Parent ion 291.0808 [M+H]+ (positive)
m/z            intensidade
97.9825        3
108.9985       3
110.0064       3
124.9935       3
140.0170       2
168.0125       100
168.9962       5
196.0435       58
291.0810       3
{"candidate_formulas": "C9H9F3N6O2 (-1.3 ppm), C8H13F3N2O6 (+3.3 ppm), C14H14N2O3S (+3.5 ppm), C17H10F4 (+5.7 ppm), C11H15F5OS (-9.8 ppm); 55 CHNOPSFCl formulas within 10 ppm", "formula": "C14H14N2O3S", "smiles": "CCN(C(=O)c1ccc(C(=O)OC)s1)c1ccncc1", "name": "methyl 5-[ethyl(pyridin-4-yl)carbamoyl]thiophene-2-carboxylate", "instrument": "Bruker timsTOF Pro 2", "collision_energy": "20/40/60 eV combined", "ccs": "168.9"}
